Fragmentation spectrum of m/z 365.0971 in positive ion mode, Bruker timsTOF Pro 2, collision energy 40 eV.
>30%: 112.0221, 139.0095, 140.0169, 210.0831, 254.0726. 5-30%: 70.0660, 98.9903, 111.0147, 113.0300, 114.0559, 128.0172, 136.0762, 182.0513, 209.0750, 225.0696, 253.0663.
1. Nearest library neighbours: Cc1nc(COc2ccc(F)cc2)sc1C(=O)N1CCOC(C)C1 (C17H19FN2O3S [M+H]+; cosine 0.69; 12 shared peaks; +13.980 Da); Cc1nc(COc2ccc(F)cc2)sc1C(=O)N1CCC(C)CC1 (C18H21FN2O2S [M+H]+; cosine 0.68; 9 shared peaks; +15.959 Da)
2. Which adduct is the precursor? [M+H]+
3. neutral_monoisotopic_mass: 364.0893
4. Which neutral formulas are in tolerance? C17H17FN2O4S (+1.4 ppm), C13H16N8OS2 (+2.7 ppm), C14H21ClF4O2S (+3.1 ppm); 140 CHNOPSFCl formulas within 10 ppm
5. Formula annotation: C17H17FN2O4S
6. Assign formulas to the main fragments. 225.0696 C10H13N2O2S+, 182.0513 C8H10N2OS+, 140.0169 C6H6NOS+, 114.0559 C5H8NO2+, 112.0221 C5H6NS+, 70.0660 C4H8N+
7. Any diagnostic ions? 70.0660 = pyrrolinium (proline/pyrrolidine immonium)
8. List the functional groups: carboxylic acid, amide, benzene ring, pyrrolidine, thiazole, aryl fluoride
9. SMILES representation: Cc1nc(COc2ccc(F)cc2)sc1C(=O)N1CCCC1C(=O)O
